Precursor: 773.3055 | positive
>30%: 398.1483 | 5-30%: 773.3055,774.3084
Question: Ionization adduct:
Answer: [2M+Na]+
Question: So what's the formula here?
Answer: C22H21N3O3
Question: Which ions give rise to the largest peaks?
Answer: 398.1483 C22H21N3NaO3+
Question: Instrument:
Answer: Bruker timsTOF Pro 2
Question: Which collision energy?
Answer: 20 eV
Question: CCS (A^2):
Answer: 276.2
